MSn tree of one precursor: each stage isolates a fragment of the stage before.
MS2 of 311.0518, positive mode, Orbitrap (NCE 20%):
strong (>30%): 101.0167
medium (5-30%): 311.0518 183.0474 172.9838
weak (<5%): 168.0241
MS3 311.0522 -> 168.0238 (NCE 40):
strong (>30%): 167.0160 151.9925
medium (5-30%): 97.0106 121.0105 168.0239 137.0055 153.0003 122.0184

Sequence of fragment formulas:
C13H15N2O3S2+ -(C5H7N2OS)-> C8H8O2S+
ADDUCT: [M+H]+
FORMULA: C13H14N2O3S2
SMILES: COc1cccc(SCC(=O)Nc2nccs2)c1OC
